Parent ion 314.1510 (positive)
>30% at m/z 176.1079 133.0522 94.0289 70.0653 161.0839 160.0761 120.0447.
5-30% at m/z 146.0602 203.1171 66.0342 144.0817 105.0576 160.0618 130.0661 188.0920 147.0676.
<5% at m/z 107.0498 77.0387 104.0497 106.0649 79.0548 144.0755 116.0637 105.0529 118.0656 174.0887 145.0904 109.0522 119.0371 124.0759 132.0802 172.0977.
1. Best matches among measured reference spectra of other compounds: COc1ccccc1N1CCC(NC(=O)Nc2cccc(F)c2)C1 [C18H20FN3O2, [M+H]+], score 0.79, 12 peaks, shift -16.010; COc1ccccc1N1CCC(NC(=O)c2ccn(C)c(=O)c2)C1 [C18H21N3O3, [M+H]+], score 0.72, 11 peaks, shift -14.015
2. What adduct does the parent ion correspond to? [M+H]+
3. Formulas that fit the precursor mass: C11H25Cl2N5O (+0.3 ppm), C8H21FN7O3P (+3.1 ppm), C17H19N3O3 (+3.5 ppm), C17H19F4N (-5.2 ppm), C17H22ClF2N (+9.1 ppm); 34 CHNOPSFCl formulas within 10 ppm
4. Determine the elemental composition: C17H19N3O3
5. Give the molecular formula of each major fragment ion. 176.1079 C11H14NO+, 161.0839 C10H11NO+, 133.0522 C8H7NO+, 94.0289 C5H4NO+, 70.0653 C4H8N+
6. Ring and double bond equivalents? 10
7. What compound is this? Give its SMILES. c1c[nH]c(C(=O)NC2CCCN(c3ccccc3OC)C2=O)c1
8. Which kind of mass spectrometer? Bruker timsTOF Pro 2
9. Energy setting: 60 eV
10. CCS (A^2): 172.7
